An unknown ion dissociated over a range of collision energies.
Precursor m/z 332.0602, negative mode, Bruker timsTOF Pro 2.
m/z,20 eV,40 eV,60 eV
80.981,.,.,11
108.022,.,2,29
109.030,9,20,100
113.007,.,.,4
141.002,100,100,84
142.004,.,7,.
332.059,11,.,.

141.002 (C6H5O2S-) rules the low-energy spectrum, and 109.030 (C6H5O2-) rules the high-energy one.
Which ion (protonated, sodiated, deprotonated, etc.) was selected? [M-H]-
What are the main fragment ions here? 141.002 C6H5O2S-; 109.030 C6H5O2-; 108.022 C6H4O2-; 80.981 C4HS-
Best-fit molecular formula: C16H15NO5S
What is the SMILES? COC(=O)c1ccc(C(=O)NCC2COc3ccccc3O2)s1
Give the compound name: methyl 5-{[(2,3-dihydro-1,4-benzodioxin-2-yl)methyl]carbamoyl}thiophene-2-carboxylate
